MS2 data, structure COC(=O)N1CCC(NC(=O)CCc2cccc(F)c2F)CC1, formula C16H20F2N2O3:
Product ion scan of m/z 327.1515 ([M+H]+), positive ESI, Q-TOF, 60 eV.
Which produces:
DOMINANT: 101.0395,121.0455,127.0364,141.0518 | INTERMEDIATE: 75.0242,82.0665,84.0821,91.0555,115.0364,127.0873,129.0455,139.0362,142.0872 | MINOR: 70.0666,95.0300,99.0561
CCS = 168.9
